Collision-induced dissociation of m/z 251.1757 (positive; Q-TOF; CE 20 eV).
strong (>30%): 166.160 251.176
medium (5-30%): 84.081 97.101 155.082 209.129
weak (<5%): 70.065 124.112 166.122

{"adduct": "[M+H-NH3]+", "formula": "C14H25N3O2", "precursor_ion": "C14H23N2O2+", "smiles": "C=CCN(CCC(=O)NC(N)=O)CC1CCCCC1"}
